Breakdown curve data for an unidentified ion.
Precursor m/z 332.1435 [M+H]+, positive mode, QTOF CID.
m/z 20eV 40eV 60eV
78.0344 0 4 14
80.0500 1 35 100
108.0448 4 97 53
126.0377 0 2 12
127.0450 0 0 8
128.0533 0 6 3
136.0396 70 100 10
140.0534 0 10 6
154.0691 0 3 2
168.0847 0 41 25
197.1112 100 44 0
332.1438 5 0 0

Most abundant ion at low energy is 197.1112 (C10H17N2S+); at high energy it is 80.0500 (C5H6N+).
Main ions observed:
197.1112 C10H17N2S+; 168.0847 C9H14NS+; 140.0534 C7H10NS+; 136.0396 C7H6NO2+; 126.0377 C6H8NS+; 108.0448 C6H6NO+; 80.0500 C5H6N+; 78.0344 C5H4N+
Which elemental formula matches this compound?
C17H21N3O2S
Identify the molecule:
1-{2-[3-(4-ethyl-1,3-thiazol-2-yl)piperidin-1-yl]-2-oxoethyl}-1,2-dihydropyridin-2-one
Any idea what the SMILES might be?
CCc1csc(C2CCCN(C(=O)Cn3ccccc3=O)C2)n1
